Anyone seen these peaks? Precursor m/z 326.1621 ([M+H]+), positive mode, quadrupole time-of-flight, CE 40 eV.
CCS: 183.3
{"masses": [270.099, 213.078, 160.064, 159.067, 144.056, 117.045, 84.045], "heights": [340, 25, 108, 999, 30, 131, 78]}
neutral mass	325.1539
formula	C17H19N5O2
precursor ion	C17H20N5O2+
fragments	270.099 C13H12N5O2+, 159.067 C8H7N4+, 117.045 C7H5N2+
neutral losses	C4H8 (butene) to 270.099
smiles	CC(C)(C)N1CC(c2nc(-c3nccc4[nH]ccc34)no2)CC1=O
